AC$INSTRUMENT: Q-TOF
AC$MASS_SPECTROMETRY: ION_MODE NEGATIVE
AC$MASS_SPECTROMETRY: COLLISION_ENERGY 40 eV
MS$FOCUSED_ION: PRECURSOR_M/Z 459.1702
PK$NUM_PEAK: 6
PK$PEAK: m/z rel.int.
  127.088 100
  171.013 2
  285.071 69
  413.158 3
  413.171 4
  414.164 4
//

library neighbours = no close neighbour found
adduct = [M+HCOO]-
neutral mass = 414.1726
formula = C21H26N4O3S
precursor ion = C22H27N4O5S-
fragments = 285.071 C15H13N2O2S-; 127.088 C6H11N2O-
groups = amide, benzene ring, morpholine, pyrrolidine, thiazole
smiles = CC1(C(N)=O)CCN(C(=O)Cc2sc(N3CCOCC3)nc2-c2ccccc2)C1
